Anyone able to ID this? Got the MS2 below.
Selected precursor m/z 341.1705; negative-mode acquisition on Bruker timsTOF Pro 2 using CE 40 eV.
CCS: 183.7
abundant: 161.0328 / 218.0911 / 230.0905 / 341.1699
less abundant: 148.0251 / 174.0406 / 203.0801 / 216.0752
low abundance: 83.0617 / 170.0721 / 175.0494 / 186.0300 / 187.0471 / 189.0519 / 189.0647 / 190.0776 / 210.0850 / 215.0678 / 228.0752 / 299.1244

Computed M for [M-H]-: 341.1705 + 1.0073 = 342.1778
Mass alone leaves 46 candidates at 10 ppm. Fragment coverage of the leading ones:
C15H21F3N6 -0.6 ppm, 92%
C10H27N6O5P -0.8 ppm, 89%
C10H27FN8S2 -1.9 ppm, 77%
C16H26N2O6 -3.8 ppm, 62%
C22H24F2O -5.1 ppm, 73%
Parsimony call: C15H21F3N6 (-0.6 ppm, RDBE 7) beats C10H27N6O5P, which covers the fragments equally but needs more heteroatom kinds.
Sub-formulas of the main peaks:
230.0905 C10H11F3N3-, loss of C5H9N3
218.0911 C9H11F3N3-, loss of C6H9N3
216.0752 C9H9F3N3-, loss of C6H11N3
203.0801 C9H10F3N2-, loss of C6H10N4
174.0406 C7H5F3N2-, loss of C8H15N4
161.0328 C6H4F3N2-, loss of C9H16N4
148.0251 C5H3F3N2-, loss of C10H17N4
Fragment-to-structure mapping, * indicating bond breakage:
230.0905 *CN1CCCC(c2ncc(C(F)(F)F)[nH]2)C1
218.0911 *N1CCCC(c2ncc(C(F)(F)F)[nH]2)C1
216.0752 *N1CCCC(c2ncc(C(F)(F)F)[nH]2)C1
203.0801 *CCCC(C*)c1ncc(C(F)(F)F)[nH]1
Output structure CC(C)n1ncnc1CN1CCCC(c2ncc(C(F)(F)F)[nH]2)C1, formula C15H21F3N6.
